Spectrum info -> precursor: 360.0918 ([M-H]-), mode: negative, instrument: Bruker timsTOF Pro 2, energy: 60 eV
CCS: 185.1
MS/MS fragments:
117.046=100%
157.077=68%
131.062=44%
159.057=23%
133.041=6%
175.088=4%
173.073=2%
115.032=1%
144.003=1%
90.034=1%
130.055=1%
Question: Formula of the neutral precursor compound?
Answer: C18H17ClFN3O2
Question: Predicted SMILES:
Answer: CC1(C)C(=O)Nc2ccccc2N1C(=O)CNc1ccc(F)c(Cl)c1
